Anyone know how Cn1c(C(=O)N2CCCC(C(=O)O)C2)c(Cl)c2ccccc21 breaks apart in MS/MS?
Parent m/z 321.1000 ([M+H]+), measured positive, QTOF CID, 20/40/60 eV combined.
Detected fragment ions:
m/z (Th), Intensity, assignment
123.001, 46, 
164.027, 17, C9H7ClN+
192.022, 100, C10H7ClNO+
303.090, 4, C16H16ClN2O2+
321.101, 9, C16H18ClN2O3+
CCS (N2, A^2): 168.1
